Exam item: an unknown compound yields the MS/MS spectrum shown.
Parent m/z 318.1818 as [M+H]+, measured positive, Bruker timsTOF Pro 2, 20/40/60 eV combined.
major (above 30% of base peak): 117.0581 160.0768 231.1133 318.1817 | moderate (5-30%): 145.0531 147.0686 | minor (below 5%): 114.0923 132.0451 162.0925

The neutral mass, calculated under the [M+H]+ assumption, is 318.1818 - 1.0073 = 317.1745 Da.
10 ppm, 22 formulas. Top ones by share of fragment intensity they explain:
C8H25FN7O3P +1.5 ppm, 70%
C17H23N3O3 +1.8 ppm, 100%
C11H24N7O2P +5.1 ppm, 53%
C10H20FN9O2 +6.7 ppm, 53%
The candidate C17H23N3O3 wins on explained fragment intensity; error +1.8 ppm, RDBE 8.
The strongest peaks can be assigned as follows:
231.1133 C13H15N2O2+, loss of morpholine (C4H9NO)
160.0768 C10H10NO+, loss of C7H14N2O2
147.0686 C9H9NO+, loss of C8H15N2O2
145.0531 C9H7NO+, loss of C8H17N2O2
117.0581 C8H7N+, loss of C9H17N2O3
These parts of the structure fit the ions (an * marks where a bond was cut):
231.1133 *CCNC(=O)Cn1ccc2cc(OC)ccc21
160.0768 *Cn1ccc2cc(OC)ccc21
147.0686 *n1ccc2cc(OC)ccc21
145.0531 *n1ccc2cc(OC)ccc21
Answer: C17H23N3O3, COc1ccc2c(ccn2CC(=O)NCCN2CCOCC2)c1
